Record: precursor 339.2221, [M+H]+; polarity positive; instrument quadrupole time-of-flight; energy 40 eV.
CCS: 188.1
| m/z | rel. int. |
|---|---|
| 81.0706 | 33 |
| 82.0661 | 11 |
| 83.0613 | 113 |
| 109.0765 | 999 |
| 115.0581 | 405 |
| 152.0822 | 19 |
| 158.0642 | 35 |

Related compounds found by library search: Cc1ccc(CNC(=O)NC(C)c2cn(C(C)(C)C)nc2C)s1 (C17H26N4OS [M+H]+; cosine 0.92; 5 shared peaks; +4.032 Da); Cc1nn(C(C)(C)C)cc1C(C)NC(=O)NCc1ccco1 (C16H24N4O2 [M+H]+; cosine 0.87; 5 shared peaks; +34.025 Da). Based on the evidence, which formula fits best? C17H30N4OS. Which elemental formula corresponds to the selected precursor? C17H31N4OS+. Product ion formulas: 158.0642 C7H12NOS+; 115.0581 C6H11S+; 109.0765 C6H9N2+; 83.0613 C4H7N2+; 81.0706 C6H9+. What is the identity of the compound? 1-[1-(1-tert-butyl-3-methyl-1H-pyrazol-4-yl)ethyl]-3-[(2-methylthiolan-2-yl)methyl]urea. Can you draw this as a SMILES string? Cc1nn(C(C)(C)C)cc1C(C)NC(=O)NCC1(C)CCCS1.
